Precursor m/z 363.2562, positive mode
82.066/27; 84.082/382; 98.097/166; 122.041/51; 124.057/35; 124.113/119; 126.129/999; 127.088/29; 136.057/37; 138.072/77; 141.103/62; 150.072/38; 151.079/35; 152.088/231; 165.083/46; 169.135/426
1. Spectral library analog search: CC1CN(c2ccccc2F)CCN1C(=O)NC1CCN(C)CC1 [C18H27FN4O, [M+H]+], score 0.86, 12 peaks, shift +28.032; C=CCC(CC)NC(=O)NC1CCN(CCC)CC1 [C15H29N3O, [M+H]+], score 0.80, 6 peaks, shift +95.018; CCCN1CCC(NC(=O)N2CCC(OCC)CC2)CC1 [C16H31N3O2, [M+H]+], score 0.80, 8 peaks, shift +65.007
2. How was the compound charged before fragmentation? [M+H]+
3. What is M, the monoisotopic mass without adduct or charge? 362.2482
4. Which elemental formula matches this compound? C20H31FN4O
5. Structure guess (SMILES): CCCN1CCC(NC(=O)N2CCN(c3ccccc3F)CC2C)CC1
6. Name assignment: 4-(2-fluorophenyl)-2-methyl-N-(1-propylpiperidin-4-yl)piperazine-1-carboxamide
7. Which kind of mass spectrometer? Bruker timsTOF Pro 2
8. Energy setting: 60 eV
9. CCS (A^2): 194.2
